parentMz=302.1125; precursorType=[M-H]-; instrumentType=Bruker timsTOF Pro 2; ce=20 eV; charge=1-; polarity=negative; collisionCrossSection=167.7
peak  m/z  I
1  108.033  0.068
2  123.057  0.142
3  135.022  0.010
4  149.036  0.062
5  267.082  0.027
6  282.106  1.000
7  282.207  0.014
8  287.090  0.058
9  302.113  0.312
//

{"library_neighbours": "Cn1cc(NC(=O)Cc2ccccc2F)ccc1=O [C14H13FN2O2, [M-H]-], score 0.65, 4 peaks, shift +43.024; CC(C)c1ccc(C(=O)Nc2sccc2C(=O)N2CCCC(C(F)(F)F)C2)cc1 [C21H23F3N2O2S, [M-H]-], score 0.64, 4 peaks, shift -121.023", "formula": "C13H16F3N3O2", "precursor_ion": "C13H15F3N3O2-", "fragments": "282.106 C13H14F2N3O2-; 123.057 C6H7N2O-; 108.033 C5H4N2O-", "smiles": "COc1ccc(NC(=O)N2CCCC(C(F)(F)F)C2)cn1"}
